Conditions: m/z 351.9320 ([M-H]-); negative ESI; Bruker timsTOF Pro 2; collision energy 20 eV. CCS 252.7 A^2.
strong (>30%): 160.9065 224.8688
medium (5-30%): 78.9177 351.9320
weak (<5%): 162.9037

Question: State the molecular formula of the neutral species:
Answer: C10H12BrNO4S2
Question: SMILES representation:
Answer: O=S(=O)(c1sccc1Br)N1CCC(C)C1C(=O)O
